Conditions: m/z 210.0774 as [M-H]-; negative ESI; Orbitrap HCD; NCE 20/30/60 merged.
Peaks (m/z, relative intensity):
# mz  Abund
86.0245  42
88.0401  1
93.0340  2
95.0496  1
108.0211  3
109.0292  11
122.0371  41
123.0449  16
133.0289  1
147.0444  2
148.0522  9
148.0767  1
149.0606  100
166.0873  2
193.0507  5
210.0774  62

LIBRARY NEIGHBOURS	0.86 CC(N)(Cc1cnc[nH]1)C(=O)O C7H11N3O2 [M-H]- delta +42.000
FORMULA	C10H13NO4
NEUTRAL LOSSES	H3N (ammonia) to 193.0507
CLASS	Phenylpropanoids and polyketides > Phenylpropanoic acids
SMILES	CC(N)(Cc1ccc(O)c(O)c1)C(=O)O
NAME	methyldopa
